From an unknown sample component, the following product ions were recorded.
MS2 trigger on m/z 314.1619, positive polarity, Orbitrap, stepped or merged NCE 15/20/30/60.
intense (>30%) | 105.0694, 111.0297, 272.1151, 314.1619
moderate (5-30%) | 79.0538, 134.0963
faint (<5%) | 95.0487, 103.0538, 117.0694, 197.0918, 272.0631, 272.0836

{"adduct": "[M+H]+", "formula": "C16H19N5O2", "smiles": "CC(C)n1ncnc1N1C(=O)CN(CCc2ccccc2)C1=O", "name": "1-(2-phenylethyl)-3-[1-(propan-2-yl)-1H-1,2,4-triazol-5-yl]imidazolidine-2,4-dione"}
